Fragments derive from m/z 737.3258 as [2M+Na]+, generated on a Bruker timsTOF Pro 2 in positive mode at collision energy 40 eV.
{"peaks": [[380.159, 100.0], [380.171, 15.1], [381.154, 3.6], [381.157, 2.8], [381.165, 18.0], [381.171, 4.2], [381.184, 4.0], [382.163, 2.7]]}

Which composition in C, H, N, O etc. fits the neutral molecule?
C19H23N3O4
